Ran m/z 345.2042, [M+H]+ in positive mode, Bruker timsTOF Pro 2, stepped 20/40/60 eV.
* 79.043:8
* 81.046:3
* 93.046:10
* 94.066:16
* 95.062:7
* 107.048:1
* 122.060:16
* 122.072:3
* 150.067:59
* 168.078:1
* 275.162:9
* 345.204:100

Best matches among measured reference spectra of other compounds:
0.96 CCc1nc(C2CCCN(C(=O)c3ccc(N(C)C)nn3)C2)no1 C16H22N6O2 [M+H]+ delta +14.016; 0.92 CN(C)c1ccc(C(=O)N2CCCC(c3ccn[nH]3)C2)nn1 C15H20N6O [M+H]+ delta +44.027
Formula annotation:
C17H24N6O2
Structure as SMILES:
c1(C(C)C)nc(C2CCCN(C(=O)c3ccc(N(C)C)nn3)C2)no1
